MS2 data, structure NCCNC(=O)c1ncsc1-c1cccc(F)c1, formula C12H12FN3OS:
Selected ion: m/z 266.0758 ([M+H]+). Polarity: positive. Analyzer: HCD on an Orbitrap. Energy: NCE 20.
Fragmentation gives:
|Product m/z|height|Annotation|
|-----|-----|-----|
|205.0234|3|C10H6FN2S+|
|248.0657|7|C12H11FN3S+|
|249.0494|100|C12H10FN2OS+|
|266.0762|5|C12H13FN3OS+|
